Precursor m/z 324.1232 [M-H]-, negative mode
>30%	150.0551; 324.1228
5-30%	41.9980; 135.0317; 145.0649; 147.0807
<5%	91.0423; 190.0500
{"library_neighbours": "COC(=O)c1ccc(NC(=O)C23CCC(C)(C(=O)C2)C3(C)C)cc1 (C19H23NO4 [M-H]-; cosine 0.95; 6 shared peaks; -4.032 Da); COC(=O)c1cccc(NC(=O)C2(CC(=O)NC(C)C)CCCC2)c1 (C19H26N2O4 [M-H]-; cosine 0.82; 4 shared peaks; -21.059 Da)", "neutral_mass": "325.1314", "formula": "C19H19NO4", "diagnostic_ions": "41.9980 = cyanate", "rdbe": "11", "class": "Benzenoids > Benzene and substituted derivatives", "smiles": "COC(=O)c1ccc(NC(=O)CCc2ccc3c(c2)CCO3)cc1", "instrument": "Orbitrap ID-X", "collision_energy": "45% (normalized)"}
